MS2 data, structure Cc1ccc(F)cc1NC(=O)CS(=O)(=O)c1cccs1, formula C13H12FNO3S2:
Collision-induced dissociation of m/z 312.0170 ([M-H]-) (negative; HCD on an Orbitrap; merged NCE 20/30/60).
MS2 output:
160.973 | 100 "C5H5O2S2-"; 186.952 | 34 "C6H3O3S2-"; 76.970 | 23 "CHO2S-"; 312.016 | 22 "C13H11FNO3S2-"; 94.995 | 22; 82.995 | 19 "C4H3S-"; 63.962 | 13 "O2S-"; 122.990 | 10
